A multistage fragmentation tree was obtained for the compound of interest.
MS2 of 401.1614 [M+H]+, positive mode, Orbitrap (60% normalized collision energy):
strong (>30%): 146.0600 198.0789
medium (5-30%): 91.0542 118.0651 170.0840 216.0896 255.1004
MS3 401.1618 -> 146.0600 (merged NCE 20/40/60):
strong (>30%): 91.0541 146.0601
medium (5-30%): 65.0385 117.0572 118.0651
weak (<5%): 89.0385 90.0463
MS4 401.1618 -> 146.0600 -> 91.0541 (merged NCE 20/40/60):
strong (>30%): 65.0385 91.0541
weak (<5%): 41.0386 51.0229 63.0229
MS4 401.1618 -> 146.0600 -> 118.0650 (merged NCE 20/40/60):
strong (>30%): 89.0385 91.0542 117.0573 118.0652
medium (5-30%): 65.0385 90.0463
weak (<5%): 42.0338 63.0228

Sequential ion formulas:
C23H21N4O3+ -(C14H13N3O2)-> C9H8NO+ -(C2HNO)-> C7H7+
C23H21N4O3+ -(C14H13N3O2)-> C9H8NO+ -(CO)-> C8H8N+
Top-ranked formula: C23H20N4O3. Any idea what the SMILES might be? CN1C(=O)C(c2c(-c3ccccc3)[nH]c3c2c(=O)n(C)c(=O)n3C)c2ccccc21.
